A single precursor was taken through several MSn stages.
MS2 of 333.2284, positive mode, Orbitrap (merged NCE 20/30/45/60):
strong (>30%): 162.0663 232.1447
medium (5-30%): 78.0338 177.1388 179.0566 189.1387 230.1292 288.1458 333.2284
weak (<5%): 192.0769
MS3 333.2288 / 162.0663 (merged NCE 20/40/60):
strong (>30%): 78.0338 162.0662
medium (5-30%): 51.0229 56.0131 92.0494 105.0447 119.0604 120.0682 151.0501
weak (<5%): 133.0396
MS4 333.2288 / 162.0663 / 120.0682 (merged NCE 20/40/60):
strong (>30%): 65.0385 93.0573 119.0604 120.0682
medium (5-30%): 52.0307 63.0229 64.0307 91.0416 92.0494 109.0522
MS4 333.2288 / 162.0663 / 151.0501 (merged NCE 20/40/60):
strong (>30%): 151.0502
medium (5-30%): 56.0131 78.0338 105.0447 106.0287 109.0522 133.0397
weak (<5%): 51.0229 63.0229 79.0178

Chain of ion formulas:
C18H29N4O2+, minus C10H21NO gives C8H8N3O+, minus CNO gives C7H8N2+
Which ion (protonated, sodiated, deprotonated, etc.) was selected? [M+H]+
What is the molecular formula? C18H28N4O2
Proposed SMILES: CC1CCN(c2ccc(CNC(=O)N3CCC(O)CC3)cn2)CC1
